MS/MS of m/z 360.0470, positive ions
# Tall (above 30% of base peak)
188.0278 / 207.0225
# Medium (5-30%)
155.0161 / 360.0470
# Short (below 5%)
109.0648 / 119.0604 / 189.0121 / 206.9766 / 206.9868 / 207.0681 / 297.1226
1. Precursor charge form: [M+H]+
2. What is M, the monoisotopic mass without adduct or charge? 359.0398
3. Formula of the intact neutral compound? C16H13N3O3S2
4. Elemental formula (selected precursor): C16H14N3O3S2+
5. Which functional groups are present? amide, sulfonamide, benzene ring, pyridine, thiazole
6. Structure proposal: Cc1ccc(S(=O)(=O)NC(=O)c2csc(-c3ccccn3)n2)cc1
7. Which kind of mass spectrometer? Orbitrap ID-X
8. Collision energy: NCE 15%
